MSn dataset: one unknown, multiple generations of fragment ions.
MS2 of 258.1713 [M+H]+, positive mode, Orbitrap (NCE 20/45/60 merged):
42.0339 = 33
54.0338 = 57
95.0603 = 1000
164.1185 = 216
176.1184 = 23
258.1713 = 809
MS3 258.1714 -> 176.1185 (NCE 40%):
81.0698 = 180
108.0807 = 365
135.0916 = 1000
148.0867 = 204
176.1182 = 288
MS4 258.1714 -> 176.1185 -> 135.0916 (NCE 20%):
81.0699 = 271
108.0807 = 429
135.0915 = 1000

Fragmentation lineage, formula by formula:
C14H20N5+ -(C4H6N2)-> C10H14N3+ -(C2H3N)-> C8H11N2+
{"formula": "C14H19N5", "name": "2-methyl-N-[(1-methyl-1H-pyrazol-4-yl)methyl]-5,6,7,8-tetrahydroquinazolin-4-amine", "smiles": "Cc1nc2c(c(NCc3cnn(C)c3)n1)CCCC2"}
